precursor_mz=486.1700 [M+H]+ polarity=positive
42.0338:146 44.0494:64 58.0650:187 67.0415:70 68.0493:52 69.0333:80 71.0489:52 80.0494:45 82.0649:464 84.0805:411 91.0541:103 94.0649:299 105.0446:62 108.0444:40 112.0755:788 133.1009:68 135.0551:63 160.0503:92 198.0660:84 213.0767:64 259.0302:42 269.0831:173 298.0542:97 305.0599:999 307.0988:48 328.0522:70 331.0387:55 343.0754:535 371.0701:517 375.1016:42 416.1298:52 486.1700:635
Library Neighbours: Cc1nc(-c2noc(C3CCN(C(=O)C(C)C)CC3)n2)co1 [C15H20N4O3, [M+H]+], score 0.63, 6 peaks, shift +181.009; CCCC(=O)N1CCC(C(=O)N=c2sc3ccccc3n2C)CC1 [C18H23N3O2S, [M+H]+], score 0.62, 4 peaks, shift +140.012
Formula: C24H25ClFN5O3
Name: Afatinib
Smiles: CN(C)CC=CC(=O)Nc1cc2c(Nc3ccc(F)c(Cl)c3)ncnc2cc1OC1CCOC1
Instrument: Orbitrap ID-X, MSn scans merged into one pseudo-MS2
Collision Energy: NCE 20/30/40/45/60 merged
